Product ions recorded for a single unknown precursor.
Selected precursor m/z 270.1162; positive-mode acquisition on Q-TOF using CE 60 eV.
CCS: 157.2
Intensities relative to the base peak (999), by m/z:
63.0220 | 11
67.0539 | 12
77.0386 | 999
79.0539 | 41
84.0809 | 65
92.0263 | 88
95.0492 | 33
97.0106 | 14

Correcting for [M+H-NH3]+, the parent compound comes out at 270.1162 + 16.0193 = 286.1355 Da.
Elemental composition C13H22N2O3S (+1.3 ppm, RDBE 4), picked from 29 formulas within 10 ppm.
Major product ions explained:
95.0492 C6H7O+, loss of C7H13NO2S
92.0263 C6H4O+, loss of C7H16NO2S
84.0809 C5H10N+, loss of C8H10O3S
79.0539 C6H7+, loss of C7H13NO3S
77.0386 C6H5+, loss of C7H15NO3S; phenyl
Observed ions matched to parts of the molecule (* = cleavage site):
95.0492 *Oc1ccccc1*
92.0263 *Oc1ccccc1*
84.0809 *C(N)(CC)CC
79.0539 *c1ccccc1*
Correct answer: CCC(N)(CC)CNS(=O)(=O)c1ccccc1OC with formula C13H22N2O3S
